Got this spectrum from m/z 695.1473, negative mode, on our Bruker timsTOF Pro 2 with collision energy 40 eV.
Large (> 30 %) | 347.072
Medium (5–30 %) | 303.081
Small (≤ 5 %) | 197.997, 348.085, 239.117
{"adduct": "[2M-H]-", "formula": "C16H16N2O5S"}
